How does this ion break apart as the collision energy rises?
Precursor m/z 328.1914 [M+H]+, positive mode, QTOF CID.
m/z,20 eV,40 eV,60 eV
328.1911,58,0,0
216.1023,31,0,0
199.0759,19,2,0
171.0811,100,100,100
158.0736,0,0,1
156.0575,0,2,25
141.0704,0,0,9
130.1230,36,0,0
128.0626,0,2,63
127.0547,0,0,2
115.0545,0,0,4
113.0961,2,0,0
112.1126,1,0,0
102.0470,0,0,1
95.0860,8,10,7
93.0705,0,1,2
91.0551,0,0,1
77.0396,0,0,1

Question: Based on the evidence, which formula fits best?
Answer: C20H25NO3
Question: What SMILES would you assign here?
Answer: C1(NC(=O)Cc2cccc3ccc(OC)cc23)CCC(CO)CC1
